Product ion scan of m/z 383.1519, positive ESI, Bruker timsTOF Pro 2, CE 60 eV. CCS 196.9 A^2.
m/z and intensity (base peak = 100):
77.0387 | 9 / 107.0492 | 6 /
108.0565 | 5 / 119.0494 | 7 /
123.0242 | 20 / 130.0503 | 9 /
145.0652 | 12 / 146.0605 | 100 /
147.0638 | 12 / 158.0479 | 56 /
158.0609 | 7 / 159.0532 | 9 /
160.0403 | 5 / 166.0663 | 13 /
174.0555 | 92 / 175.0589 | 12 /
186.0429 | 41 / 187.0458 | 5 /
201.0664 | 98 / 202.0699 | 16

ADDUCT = [M+H]+
FRAGMENTS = 201.0664 C11H9N2O2+; 174.0555 C10H8NO2+; 146.0605 C9H8NO+
FORMULA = C20H19FN4O3
RDBE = 13
SMILES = COc1ccc(-c2n[nH]cc2C(=O)NCCNC(=O)c2ccc(F)cc2)cc1
